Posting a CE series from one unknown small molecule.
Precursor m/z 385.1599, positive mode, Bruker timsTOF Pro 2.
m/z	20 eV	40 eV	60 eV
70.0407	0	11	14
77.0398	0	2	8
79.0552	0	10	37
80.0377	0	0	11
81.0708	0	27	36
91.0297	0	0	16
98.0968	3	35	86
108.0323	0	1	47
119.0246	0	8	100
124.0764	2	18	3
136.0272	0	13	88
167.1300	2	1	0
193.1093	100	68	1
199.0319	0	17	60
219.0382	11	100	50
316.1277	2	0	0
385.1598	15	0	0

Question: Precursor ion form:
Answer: [M+H]+
Question: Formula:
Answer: C16H19F3N6O2
Question: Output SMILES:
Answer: O=C(Nc1ccc(OCC(F)(F)F)nc1)N1CCC(Cn2cncn2)CC1
